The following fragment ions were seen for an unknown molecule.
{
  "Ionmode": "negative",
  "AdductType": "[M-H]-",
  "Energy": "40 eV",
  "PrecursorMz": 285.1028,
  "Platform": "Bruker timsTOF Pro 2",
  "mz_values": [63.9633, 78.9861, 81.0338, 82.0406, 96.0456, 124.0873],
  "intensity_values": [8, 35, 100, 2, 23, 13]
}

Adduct [M-H]- -> M = 285.1028 + 1.0073 = 286.1101 Da
35 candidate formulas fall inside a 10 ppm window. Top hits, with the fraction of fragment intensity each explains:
C11H18N4O3S +0.4 ppm, 100%
C8H19FN4O4S -3.6 ppm, 100%
C7H17F2N6O2P -6.3 ppm, 95%
Result: C11H18N4O3S (+0.4 ppm, RDBE 5). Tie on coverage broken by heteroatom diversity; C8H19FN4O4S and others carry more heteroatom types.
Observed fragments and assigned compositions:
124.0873 C6H10N3-, loss of C5H7NO3S
96.0456 C5H6NO-, loss of C6H11N3O2S
81.0338 C5H5O-, loss of C6H12N4O2S
78.9861 CH3O2S-, loss of C10H14N4O
63.9633 O2S-, loss of C11H17N4O
We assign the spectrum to 1-(1,1-dioxo-1lambda6-thiolan-3-yl)-3-[1-(propan-2-yl)-1H-pyrazol-3-yl]urea, formula C11H18N4O3S, SMILES CC(C)n1ccc(NC(=O)NC2CCS(=O)(=O)C2)n1.
Note: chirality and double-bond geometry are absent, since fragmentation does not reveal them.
